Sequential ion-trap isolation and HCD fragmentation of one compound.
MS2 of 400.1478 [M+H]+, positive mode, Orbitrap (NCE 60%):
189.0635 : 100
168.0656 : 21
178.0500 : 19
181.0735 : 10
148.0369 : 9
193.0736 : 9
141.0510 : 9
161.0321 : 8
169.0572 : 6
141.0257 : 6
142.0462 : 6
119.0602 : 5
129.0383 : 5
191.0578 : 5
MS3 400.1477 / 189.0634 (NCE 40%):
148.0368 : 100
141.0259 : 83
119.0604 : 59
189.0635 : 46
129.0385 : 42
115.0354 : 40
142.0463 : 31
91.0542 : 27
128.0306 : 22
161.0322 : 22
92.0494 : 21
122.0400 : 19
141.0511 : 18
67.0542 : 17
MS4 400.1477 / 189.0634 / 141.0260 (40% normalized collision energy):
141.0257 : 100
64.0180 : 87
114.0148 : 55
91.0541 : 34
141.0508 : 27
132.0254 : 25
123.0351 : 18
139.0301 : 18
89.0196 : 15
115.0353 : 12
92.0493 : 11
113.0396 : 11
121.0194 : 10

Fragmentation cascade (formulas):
C18H21F3N3O4+, minus C10H13NO4 gives C8H8F3N2+, minus C2H5F gives C6H3F2N2+
1. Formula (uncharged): C18H20F3N3O4
2. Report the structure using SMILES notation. COc1cc(NC(=O)Cn2nc(C(F)(F)F)c3c2CCC3)cc(OC)c1OC
